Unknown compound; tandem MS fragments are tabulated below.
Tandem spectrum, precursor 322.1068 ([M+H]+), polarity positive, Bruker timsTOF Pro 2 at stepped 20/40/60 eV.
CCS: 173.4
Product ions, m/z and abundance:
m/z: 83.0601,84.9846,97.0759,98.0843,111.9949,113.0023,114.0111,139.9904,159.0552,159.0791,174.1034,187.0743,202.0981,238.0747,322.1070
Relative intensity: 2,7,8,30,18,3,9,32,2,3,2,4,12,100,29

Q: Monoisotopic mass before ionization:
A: 321.0993
Q: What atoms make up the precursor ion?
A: C14H17ClN5O2+
Q: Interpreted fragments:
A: 238.0747 C11H13ClN3O+, 139.9904 C6H3ClNO+, 98.0843 C5H10N2+
Q: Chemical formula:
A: C14H16ClN5O2
Q: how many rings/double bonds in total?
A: 9
Q: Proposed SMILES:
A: N1(C(=O)c2ccncc2Cl)CCN(C)C(c2nc(C)no2)C1
